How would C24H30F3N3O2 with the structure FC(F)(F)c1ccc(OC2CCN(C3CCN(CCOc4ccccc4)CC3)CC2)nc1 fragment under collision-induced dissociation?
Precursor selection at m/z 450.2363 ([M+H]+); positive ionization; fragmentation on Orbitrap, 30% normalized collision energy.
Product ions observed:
111.104 5
124.112 60
176.107 100
202.123 34
204.138 60
287.212 17
450.236 12
